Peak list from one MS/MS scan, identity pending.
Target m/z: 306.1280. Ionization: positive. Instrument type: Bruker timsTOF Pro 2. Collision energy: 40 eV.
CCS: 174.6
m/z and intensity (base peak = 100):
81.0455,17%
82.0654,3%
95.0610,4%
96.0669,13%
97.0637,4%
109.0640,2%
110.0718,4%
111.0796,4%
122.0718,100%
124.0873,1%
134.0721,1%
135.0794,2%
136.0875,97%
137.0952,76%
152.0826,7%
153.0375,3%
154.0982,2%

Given [M+H]+, one obtains M = 306.1280 - 1.0073 = 305.1207 Da.
Filtering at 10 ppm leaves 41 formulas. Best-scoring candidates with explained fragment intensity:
C8H19N9S2 +0.8 ppm, 100%
C15H19N3O2S +3.0 ppm, 100%
C11H19N3O7 -5.2 ppm, 100%
C12H15N7O3 -9.5 ppm, 100%
Fragment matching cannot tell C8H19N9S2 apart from C15H19N3O2S; the correct formula is C15H19N3O2S (+3.0 ppm, RDBE 8).
Fragment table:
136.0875 C7H10N3+, loss of C8H10O2S
122.0718 C6H8N3+, loss of C9H12O2S
110.0718 C5H8N3+, loss of C10H12O2S
81.0455 C4H5N2+, loss of C11H15NO2S
Confirmed: C(c1nnc(C2CC2)n1C)S(=O)(=O)c1ccc(C)c(C)c1 (C15H19N3O2S).
